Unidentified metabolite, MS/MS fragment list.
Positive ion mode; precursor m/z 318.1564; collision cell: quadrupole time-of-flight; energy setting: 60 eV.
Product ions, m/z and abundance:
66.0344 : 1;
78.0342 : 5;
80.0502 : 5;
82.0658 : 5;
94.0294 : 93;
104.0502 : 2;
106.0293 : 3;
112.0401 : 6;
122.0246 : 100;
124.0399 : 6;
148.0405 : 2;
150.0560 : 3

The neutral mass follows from [M+H]+ as 318.1564 - 1.0073 = 317.1491 Da.
Candidates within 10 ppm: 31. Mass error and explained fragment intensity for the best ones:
C15H19N5O3 +1.1 ppm, 100%
C12H20FN5O4 -2.6 ppm, 100%
C10H20ClN9O +3.8 ppm, 100%
C9H20N9O2P +4.3 ppm, 100%
Equal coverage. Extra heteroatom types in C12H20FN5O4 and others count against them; C15H19N5O3 stands (+1.1 ppm, RDBE 9).
Proposed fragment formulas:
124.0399 C6H6NO2+, loss of C9H14N4O
122.0246 C6H4NO2+, loss of C9H16N4O
112.0401 C5H6NO2+, loss of C10H14N4O
94.0294 C5H4NO+, loss of C10H16N4O2
82.0658 C5H8N+, loss of C10H12N4O3
80.0502 C5H6N+, loss of C10H14N4O3
78.0342 C5H4N+, loss of C10H16N4O3
It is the C15H19N5O3 compound drawn as CCOc1ncccc1C(=O)N1CCC(O)(Cn2ccnn2)C1.
